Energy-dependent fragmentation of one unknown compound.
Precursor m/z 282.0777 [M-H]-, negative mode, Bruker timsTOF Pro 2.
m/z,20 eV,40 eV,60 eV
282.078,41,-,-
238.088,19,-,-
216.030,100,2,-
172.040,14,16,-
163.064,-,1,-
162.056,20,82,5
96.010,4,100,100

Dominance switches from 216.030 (C11H6NO4-) to 96.010 (C4H2NO2-) across the collision energy range.
FRAGMENTS	238.088 C15H12NO2-, 216.030 C11H6NO4-, 172.040 C10H6NO2-, 162.056 C9H8NO2-, 96.010 C4H2NO2-
FORMULA	C16H13NO4
SMILES	O=C(O)c1cccc(N2C(=O)C3C4C=CC(C4)C3C2=O)c1
